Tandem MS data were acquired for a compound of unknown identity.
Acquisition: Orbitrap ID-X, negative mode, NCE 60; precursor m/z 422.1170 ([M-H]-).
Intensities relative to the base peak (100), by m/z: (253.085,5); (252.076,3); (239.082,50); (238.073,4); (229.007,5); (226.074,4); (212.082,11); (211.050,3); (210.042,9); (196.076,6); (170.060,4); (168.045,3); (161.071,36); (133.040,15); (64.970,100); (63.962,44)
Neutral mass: 423.1253. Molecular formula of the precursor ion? C22H20N3O4S-. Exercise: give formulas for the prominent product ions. 239.082 C14H11N2O2-, 210.042 C12H6N2O2-, 133.040 C7H5N2O-, 64.970 HO2S-, 63.962 O2S-. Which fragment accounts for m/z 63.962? O2S-. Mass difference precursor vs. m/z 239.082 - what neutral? C8H9NO2S. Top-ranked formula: C22H21N3O4S. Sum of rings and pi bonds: 14. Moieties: lactam; sulfonamide; benzene ring; pyridine. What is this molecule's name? 11-ethyl-N-(3-methylbenzyl)-10-oxo-10,11-dihydropyrido[3,2-b][1,4]benzoxazepine-8-sulfonamide. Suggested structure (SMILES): CCN1C(=O)c2cc(S(=O)(=O)NCc3cccc(C)c3)ccc2Oc2cccnc21.
